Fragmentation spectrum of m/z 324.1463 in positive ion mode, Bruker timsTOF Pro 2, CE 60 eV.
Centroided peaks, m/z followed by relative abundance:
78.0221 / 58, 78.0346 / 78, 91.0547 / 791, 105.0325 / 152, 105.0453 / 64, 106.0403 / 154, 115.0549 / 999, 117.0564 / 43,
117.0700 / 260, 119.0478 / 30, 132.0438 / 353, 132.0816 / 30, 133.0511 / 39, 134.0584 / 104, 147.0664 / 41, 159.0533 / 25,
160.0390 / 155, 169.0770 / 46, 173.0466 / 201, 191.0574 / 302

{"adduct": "[M+H]+", "precursor_ion": "C17H18N5O2+", "fragments": "191.0574 C8H7N4O2+, 173.0466 C8H5N4O+, 117.0700 C9H9+, 115.0549 C9H7+, 91.0547 C7H7+", "diagnostic_ions": "91.0547 = benzyl/tropylium", "formula": "C17H17N5O2", "rdbe": "12", "smiles": "OCCc1cnc2nc(C(=O)NC3CC3c3ccccc3)nn2c1"}
